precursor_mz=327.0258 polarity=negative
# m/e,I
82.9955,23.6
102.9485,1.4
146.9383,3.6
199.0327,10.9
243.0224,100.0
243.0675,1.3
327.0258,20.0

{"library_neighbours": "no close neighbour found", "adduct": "[M-H]-", "formula": "C16H12N2O2S2", "fragments": "243.0224 C12H7N2O2S-; 199.0327 C11H7N2S-; 82.9955 C4H3S-", "smiles": "O=C(Nc1ccccc1NC(=O)c1cccs1)c1cccs1", "instrument": "Orbitrap ID-X", "collision_energy": "30% (normalized)"}
